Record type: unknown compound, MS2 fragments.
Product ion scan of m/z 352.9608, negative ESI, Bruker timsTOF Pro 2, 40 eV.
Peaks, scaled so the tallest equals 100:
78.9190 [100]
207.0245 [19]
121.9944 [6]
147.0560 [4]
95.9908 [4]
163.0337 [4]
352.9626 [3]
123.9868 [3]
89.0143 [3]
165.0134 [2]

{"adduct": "[M-H]-", "precursor_ion": "C13H10BrN2O3S-", "formula": "C13H11BrN2O3S", "rdbe": "9", "smiles": "O=C(Nc1sccc1C(=O)NC1CC1)c1ccc(Br)o1"}
